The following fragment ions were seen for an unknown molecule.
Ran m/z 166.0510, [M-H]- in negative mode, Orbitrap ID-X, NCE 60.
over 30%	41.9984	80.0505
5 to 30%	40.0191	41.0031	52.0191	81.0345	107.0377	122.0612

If [M-H]- is correct, the neutral compound is 166.0510 + 1.0073 = 167.0583 Da.
The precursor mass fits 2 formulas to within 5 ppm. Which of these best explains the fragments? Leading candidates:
C8H9NO3 +0.2 ppm, 100%
C6H11F2NS +1.5 ppm, 35%
C8H9NO3 explains m/z 41.9984 as CNO-, a fragment for which C6H11F2NS has no subformula.
Since C8H9NO3 explains more fragment intensity than any rival, it was chosen (+0.2 ppm, RDBE 5).
Given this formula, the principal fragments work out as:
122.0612 C7H8NO-, loss of carbon dioxide (CO2)
107.0377 C6H5NO-, loss of C2H3O2
80.0505 C5H6N-, loss of C3H2O3
41.9984 CNO-, loss of C7H8O2; cyanate
The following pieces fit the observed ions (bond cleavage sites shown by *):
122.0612 *c1c(C)cc(=O)[nH]c1C
Everything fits Cc1cc(=O)[nH]c(C)c1C(=O)O, a C8H9NO3 molecule.
